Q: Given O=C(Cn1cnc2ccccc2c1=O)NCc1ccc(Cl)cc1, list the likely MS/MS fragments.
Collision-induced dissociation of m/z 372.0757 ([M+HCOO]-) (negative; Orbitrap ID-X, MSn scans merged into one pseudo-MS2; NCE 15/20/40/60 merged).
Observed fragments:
30-100%: [159.056 / 326.070 / 145.041]
5-30%: [166.006 / 41.998 / 131.061 / 102.035 / 44.998 / 138.012]
0-5%: [274.084]
